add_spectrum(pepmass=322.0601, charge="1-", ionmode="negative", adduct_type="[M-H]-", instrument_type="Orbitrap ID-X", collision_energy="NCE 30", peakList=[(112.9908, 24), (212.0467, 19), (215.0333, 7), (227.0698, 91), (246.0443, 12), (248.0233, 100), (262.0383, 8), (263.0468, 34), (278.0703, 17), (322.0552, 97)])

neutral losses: CO2 (carbon dioxide) to 278.0703; C3H6O2 (C3H6O2 (methyl acetate or propionic acid)) to 248.0233
formula: C14H14ClN3O4
groups: carboxylic acid, methoxy, aniline nitrogen, benzene ring, aryl chloride
smiles: O(C)c1ccc(CNc2nc(Cl)cnc2C(=O)O)c(OC)c1
